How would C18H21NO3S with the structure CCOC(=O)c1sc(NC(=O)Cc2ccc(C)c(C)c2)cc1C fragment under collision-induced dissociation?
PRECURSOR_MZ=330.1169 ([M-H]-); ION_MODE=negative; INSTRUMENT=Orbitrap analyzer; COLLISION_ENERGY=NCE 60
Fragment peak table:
[41.998 (5) CNO-, 82.995 (47), 110.006 (100) C5H4NS-, 111.014 (92) C5H5NS-, 138.001 (55) C6H4NOS-, 145.065 (5) C10H9O-, 186.091 (5), 215.076 (4)]
